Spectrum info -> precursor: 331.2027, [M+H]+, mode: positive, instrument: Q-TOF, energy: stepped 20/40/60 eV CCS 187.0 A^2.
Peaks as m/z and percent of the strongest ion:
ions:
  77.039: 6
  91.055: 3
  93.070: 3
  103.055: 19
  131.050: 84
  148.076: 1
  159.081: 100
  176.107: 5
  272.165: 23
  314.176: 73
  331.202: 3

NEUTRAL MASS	330.1943
PRECURSOR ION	C19H27N2O3+
DIAGNOSTIC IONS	91.055 = benzyl/tropylium; 77.039 = phenyl
FORMULA	C19H26N2O3
SMILES	NC(=O)CC(NC(=O)c1ccc(C2CCC2)cc1)C1CCOCC1
